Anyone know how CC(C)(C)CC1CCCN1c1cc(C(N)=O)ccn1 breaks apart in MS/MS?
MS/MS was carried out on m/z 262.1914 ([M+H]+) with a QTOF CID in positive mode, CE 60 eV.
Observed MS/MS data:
[121.0403]=100(C6H5N2O+) [78.0343]=69(C5H4N+) [150.0665]=54(C7H8N3O+) [105.0451]=50(C6H5N2+) [133.0398]=34(C7H5N2O+) [93.0454]=26(C5H5N2+) [66.0344]=13(C4H4N+) [138.0664]=11(C6H8N3O+) [162.0665]=11(C8H8N3O+) [107.0611]=7(C6H7N2+) [123.0553]=7(C6H7N2O+) [95.0605]=6(C5H7N2+)
Collision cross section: 165.1
